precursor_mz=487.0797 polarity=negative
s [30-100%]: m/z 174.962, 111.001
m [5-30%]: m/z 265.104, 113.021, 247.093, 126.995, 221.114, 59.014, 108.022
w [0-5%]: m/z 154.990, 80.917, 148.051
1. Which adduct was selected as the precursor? [M+HCOO]-
2. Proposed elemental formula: C21H21ClF2O4S
3. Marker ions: 59.014 = acetate or sugar cross-ring ion
4. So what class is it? Fatty acids and conjugates
5. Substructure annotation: carboxylic acid, sulfone, benzene ring, aryl fluoride, aryl chloride
6. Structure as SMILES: C1CC(c2cc(F)ccc2F)(S(=O)(=O)c2ccc(Cl)cc2)CCC1CCC(=O)O
7. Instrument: Orbitrap ID-X
8. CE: NCE 60
